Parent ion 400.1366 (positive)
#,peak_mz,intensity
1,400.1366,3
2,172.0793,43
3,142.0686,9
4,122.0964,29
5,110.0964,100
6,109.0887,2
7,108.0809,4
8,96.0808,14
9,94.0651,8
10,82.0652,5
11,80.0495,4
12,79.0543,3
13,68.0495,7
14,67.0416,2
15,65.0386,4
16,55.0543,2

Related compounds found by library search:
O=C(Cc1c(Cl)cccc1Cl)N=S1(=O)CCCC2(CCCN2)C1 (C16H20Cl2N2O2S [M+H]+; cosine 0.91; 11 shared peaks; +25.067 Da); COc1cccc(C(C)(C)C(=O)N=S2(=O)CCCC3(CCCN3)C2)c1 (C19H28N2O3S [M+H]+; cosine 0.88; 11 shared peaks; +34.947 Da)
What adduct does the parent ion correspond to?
[M+H]+
Neutral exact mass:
399.1286
MolecularFormula:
C17H25N3O4S2
Peak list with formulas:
172.0793 C8H14NOS+, 122.0964 C8H12N+, 110.0964 C7H12N+
Which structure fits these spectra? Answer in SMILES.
CCNS(=O)(=O)c1ccc(C(=O)N=S2(=O)CCCC3(CCCN3)C2)cc1
Which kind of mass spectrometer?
Orbitrap ID-X, MSn scans merged into one pseudo-MS2
Energy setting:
stepped or merged NCE 20/30/40/60
